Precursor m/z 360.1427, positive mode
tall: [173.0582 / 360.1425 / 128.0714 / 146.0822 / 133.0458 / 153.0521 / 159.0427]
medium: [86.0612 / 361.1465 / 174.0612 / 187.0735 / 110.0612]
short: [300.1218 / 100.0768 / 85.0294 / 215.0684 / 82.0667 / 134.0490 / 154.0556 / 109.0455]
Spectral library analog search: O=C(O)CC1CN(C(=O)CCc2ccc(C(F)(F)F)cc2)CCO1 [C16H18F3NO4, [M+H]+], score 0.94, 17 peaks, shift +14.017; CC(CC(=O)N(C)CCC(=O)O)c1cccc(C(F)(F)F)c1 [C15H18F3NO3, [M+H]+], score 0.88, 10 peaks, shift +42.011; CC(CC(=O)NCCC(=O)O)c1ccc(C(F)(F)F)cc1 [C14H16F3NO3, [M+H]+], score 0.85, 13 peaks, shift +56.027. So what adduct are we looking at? [M+H]+. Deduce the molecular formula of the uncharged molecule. C17H20F3NO4. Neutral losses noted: C2H4O2 (acetic acid) to 300.1218. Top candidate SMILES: CC(CC(=O)N1CCOC(CC(=O)O)C1)c1ccc(C(F)(F)F)cc1. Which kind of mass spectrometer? Bruker timsTOF Pro 2. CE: stepped 20/40/60 eV. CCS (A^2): 179.9.
